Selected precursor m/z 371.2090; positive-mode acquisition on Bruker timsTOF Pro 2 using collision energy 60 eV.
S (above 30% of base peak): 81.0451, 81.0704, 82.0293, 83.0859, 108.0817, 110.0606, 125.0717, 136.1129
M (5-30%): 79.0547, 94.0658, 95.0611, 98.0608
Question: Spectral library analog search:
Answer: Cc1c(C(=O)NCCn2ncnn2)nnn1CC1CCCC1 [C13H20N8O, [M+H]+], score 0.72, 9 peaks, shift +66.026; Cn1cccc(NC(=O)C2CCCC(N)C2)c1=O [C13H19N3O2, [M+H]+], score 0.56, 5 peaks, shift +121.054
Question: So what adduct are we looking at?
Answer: [M+H]+
Question: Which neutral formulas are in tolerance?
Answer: C17H35FO3S2 (+1.5 ppm), C20H26N4O3 (+3.3 ppm), C15H32FN2O5P (-4.2 ppm), C16H32ClFN2O4 (-4.7 ppm), C19H31ClF4 (-9.0 ppm); 54 CHNOPSFCl formulas within 10 ppm
Question: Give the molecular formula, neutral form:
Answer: C20H26N4O3
Question: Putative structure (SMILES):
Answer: COc1ccc2c(c1)OCCN(C(=O)c1nnn(CC3CCCC3)c1C)C2
Question: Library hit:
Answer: 4-[1-(cyclopentylmethyl)-5-methyl-1H-1,2,3-triazole-4-carbonyl]-8-methoxy-2,3,4,5-tetrahydro-1,4-benzoxazepine
